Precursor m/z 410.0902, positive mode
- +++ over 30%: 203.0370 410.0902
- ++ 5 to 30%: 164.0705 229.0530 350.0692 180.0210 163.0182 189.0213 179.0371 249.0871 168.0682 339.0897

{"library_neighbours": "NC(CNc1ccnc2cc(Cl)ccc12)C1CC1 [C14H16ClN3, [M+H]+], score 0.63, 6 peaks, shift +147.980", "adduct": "[M+H]+", "formula": "C21H16ClN3O4", "fragments": "350.0692 C19H13ClN3O2+, 249.0871 C12H13N2O4+", "smiles": "COc1cccc(OC)c1-c1cc(C(=O)O)nn1-c1ccnc2cc(Cl)ccc12", "instrument": "Orbitrap ID-X", "collision_energy": "NCE 45"}
